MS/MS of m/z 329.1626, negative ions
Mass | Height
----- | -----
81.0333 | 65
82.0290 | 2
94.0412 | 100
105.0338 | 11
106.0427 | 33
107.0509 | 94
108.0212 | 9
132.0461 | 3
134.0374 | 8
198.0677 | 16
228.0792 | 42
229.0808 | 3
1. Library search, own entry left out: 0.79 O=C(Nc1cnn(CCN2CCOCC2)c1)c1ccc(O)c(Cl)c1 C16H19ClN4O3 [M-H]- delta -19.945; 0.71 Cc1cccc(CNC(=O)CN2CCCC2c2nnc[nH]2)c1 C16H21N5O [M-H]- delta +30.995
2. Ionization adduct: [M-H]-
3. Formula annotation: C17H22N4O3
4. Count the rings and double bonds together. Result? 9
5. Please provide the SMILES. Cc1ccc(O)c(C(=O)Nc2cnn(CCN3CCOCC3)c2)c1
6. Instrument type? Bruker timsTOF Pro 2
7. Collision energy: 60 eV
8. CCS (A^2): 189.8
